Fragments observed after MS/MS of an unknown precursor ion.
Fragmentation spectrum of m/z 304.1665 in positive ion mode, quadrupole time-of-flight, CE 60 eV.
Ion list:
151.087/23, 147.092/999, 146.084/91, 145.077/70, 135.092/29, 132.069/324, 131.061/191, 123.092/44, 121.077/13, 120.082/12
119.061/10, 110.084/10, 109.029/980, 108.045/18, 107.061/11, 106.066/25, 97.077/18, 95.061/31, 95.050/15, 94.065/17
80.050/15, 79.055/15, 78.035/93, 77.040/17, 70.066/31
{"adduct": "[M+H]+", "formula": "C16H21N3O3", "rdbe": "8", "groups": "amide; methoxy; pyrrolidine; furan; imidazole", "smiles": "COC1CC(c2nc(C)c(C)[nH]2)N(C(=O)c2ccc(C)o2)C1"}
